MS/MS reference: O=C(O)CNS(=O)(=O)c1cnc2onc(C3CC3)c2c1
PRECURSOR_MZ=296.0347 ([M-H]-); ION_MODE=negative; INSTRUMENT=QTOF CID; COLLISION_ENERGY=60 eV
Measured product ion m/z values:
strong (>30%): 118.017
medium (5-30%): 133.028 132.046 89.015 [C5HN2-] 77.966 [NO2S-]
weak (<5%): 159.058 [C9H7N2O-] 91.030 [C5H3N2-] 65.003
